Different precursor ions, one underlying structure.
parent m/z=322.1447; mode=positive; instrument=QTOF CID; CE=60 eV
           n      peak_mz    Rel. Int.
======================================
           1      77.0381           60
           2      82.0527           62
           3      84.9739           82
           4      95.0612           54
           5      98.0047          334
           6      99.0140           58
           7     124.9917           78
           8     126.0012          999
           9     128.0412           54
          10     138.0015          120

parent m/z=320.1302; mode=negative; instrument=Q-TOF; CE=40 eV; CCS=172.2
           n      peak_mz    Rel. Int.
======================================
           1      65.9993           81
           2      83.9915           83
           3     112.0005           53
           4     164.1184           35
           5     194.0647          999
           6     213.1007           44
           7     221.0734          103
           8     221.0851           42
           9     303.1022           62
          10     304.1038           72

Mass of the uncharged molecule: 321.1374 from 322.1447 as [M+H]+; 321.1375 from 320.1302 as [M-H]-.
Q: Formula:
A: C13H19N7OS
Q: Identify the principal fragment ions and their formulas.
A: from the [M+H]+ precursor, 138.0015 C6H4NOS+, 126.0012 C5H4NOS+, 99.0140 C4H5NS+, 98.0047 C4H4NS+, 77.0381 C6H5+
Q: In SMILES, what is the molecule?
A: NCCc1nc(C(=O)N2CCCC(Cc3nnn[nH]3)C2)cs1
